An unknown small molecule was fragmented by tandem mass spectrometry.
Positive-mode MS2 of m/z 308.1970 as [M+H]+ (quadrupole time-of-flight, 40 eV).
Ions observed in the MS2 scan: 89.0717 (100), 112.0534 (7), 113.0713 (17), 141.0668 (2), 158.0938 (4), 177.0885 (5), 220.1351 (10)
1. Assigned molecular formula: C16H25N3O3
2. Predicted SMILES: CN(CC(N)=O)C(=O)NCCOc1ccccc1C(C)(C)C
